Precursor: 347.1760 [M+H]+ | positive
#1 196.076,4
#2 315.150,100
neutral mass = 346.1681
formula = C22H22N2O2
neutral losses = CH4O (methanol) to 315.150
smiles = COC(C)c1cccc(NC(=O)c2cccc(-c3ccccn3)c2C)c1
name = N-[3-(1-methoxyethyl)phenyl]-2-methyl-3-(pyridin-2-yl)benzamide
instrument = Bruker timsTOF Pro 2
collision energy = 20 eV
ccs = 176.5
